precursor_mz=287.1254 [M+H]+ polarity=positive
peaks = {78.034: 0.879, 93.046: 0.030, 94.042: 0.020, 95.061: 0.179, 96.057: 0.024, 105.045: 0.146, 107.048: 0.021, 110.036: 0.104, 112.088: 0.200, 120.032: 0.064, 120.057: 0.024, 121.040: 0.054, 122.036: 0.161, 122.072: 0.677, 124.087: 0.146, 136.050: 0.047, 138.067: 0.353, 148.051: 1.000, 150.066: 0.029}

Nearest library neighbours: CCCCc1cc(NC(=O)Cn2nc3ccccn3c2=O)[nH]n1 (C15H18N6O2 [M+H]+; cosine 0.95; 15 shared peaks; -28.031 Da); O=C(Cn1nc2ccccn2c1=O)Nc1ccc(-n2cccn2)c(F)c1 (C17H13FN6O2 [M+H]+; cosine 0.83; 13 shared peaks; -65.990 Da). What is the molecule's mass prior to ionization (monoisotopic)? 286.1178. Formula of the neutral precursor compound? C13H14N6O2. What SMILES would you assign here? CCc1cc(NC(=O)Cn2nc3ccccn3c2=O)[nH]n1. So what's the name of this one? N-(3-ethyl-1H-pyrazol-5-yl)-2-{3-oxo-2H,3H-[1,2,4]triazolo[4,3-a]pyridin-2-yl}acetamide. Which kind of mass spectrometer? Bruker timsTOF Pro 2. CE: 40 eV. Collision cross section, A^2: 168.3.
